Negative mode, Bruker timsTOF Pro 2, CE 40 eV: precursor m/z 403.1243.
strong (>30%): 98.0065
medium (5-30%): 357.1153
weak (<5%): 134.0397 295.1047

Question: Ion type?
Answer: [M+HCOO]-
Question: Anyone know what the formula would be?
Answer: C18H19FN4OS
Question: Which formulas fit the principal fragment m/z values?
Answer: 98.0065 C4H4NS-
Question: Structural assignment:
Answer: C(c1ccc(F)c(C#N)c1)N1CCC(NC(C)=O)(c2nc(C)cs2)C1
